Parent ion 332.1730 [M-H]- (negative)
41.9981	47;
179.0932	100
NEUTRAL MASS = 333.1801
FORMULA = C16H23N5O3
FRAGMENTS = 179.0932 C8H11N4O-; 41.9981 CNO-
DIAGNOSTIC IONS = 41.9981 = cyanate
SMILES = O=C(CN1CCCCCC1=O)NC1CCN(c2ncc[nH]c2=O)C1
INSTRUMENT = Orbitrap ID-X
COLLISION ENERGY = NCE 60%
